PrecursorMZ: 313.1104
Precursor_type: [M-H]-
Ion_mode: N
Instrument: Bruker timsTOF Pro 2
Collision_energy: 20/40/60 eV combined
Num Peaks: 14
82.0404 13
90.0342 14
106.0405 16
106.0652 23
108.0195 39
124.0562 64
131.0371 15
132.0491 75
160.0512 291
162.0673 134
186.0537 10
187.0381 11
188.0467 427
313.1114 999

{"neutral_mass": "314.1179", "formula": "C16H15FN4O2", "smiles": "Fc1ccc(NC(=O)Cc2c(C)[nH]c3ccnn3c2=O)c(C)c1"}
